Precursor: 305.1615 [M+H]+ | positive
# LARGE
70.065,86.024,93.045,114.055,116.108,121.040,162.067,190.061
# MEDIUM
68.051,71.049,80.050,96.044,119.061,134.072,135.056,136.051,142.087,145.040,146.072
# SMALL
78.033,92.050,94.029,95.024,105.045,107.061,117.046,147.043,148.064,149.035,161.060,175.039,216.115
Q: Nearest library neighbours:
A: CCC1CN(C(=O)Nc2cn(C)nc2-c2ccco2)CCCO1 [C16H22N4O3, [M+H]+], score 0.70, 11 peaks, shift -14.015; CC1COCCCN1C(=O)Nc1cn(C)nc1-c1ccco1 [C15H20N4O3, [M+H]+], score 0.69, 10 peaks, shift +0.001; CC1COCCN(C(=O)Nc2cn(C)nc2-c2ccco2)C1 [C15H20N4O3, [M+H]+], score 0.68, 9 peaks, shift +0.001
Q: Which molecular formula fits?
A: C15H20N4O3
Q: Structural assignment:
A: CCOC1CCN(C(=O)Nc2cn(C)nc2-c2ccco2)C1
Q: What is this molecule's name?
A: (3S)-3-ethoxy-N-[3-(furan-2-yl)-1-methyl-1H-pyrazol-4-yl]pyrrolidine-1-carboxamide
Q: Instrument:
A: Bruker timsTOF Pro 2
Q: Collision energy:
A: 40 eV
Q: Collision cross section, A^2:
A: 171.2
